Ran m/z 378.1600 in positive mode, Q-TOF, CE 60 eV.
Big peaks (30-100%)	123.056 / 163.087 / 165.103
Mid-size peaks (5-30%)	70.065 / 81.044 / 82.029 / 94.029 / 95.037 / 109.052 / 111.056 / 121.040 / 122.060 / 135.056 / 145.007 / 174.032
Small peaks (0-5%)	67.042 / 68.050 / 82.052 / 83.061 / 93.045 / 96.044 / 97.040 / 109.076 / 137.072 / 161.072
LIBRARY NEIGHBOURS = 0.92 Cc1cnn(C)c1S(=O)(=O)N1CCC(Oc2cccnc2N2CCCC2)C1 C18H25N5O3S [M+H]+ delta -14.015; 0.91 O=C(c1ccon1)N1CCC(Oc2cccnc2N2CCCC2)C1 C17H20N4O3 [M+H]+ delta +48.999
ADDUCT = [M+H]+
CANDIDATE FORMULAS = C17H23N5O3S (+1.5 ppm), C10H28N5O6PS (+7.8 ppm), C13H25ClN7O2P (+8.3 ppm), C11H28N3O9P (-9.5 ppm); 93 CHNOPSFCl formulas within 10 ppm
FORMULA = C17H23N5O3S
RDBE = 9
SMILES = Cn1cnc(S(=O)(=O)N2CCC(Oc3cccnc3N3CCCC3)C2)c1
NAME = 3-({1-[(1-methyl-1H-imidazol-4-yl)sulfonyl]pyrrolidin-3-yl}oxy)-2-(pyrrolidin-1-yl)pyridine
